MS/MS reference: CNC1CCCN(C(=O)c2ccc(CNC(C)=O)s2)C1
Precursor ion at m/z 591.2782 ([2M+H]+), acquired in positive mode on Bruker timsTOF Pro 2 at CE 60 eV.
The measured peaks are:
182.0280:999 296.1429:83 139.0872:58 194.0642:50 206.0646:49 112.0216:42 141.1030:35
Collision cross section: 226.7
